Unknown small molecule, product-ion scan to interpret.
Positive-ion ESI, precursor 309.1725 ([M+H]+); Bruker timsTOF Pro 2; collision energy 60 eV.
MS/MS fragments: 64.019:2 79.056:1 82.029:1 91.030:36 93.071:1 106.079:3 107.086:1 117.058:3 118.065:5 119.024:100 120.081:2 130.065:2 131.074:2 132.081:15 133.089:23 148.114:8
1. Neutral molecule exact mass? 308.1637
2. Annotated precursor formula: C18H21N4O+
3. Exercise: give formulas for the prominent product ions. 148.114 C10H14N+; 133.089 C9H11N+; 132.081 C9H10N+; 119.024 C6H3N2O+; 91.030 C5H3N2+
4. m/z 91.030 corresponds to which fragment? C5H3N2+
5. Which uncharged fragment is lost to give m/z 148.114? C8H7N3O
6. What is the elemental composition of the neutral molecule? C18H20N4O
7. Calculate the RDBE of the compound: 11
8. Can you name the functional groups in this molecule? amide, aniline nitrogen, nitrile, benzene ring, piperazine
9. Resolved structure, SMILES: Cc1cccc(N2CCN(C(=O)c3c[nH]c(C#N)c3)CC2)c1C
